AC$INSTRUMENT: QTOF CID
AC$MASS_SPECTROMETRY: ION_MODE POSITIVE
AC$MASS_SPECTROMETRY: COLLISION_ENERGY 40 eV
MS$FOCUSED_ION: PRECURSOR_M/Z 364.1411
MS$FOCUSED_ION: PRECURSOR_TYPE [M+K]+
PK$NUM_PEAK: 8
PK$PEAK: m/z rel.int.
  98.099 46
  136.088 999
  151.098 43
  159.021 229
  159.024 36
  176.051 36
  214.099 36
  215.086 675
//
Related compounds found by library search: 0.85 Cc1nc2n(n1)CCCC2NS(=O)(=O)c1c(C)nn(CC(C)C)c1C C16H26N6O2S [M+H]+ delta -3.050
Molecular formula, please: C19H23N3O2
Interpreted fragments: 214.099 C12H17KN+; 159.021 C8H8KO+; 136.088 C7H10N3+; 98.099 C6H12N+
Proposed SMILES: Cn1cc(C2OCCCC2NC(=O)C2CC2c2ccccc2)cn1
